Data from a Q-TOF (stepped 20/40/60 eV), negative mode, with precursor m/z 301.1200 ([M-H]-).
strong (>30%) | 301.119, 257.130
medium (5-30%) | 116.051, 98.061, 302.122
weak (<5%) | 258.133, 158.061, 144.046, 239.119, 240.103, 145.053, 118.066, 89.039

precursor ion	C16H17N2O4-
neutral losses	CO2 (carbon dioxide) to 257.130
formula	C16H18N2O4
rdbe	9
smiles	O=C1CCCCN1CC(=O)N1Cc2ccc(C(=O)O)cc2C1
